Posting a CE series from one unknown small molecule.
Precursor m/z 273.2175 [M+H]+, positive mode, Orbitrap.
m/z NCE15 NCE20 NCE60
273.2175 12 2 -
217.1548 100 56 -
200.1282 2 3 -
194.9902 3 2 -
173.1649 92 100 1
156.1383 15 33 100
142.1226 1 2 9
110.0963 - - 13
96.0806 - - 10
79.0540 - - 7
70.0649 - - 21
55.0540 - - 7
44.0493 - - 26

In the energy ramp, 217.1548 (C10H21N2O3+) starts as the base peak and 156.1383 (C9H18NO+) ends as it.
Elemental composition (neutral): C14H28N2O3
Predicted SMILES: CN(C(=O)OC(C)(C)C)C(CN)CC1CCCOC1
